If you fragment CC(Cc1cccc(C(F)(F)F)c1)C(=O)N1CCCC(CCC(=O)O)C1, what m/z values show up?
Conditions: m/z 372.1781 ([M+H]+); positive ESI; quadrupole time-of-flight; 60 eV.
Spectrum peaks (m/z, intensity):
strong (>30%): 96.0810 [C6H10N+] 159.0420 [C8H6F3+]
medium (5-30%): 109.0450 [C7H6F+] 140.1073 [C8H14NO+]
CCS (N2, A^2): 174.6
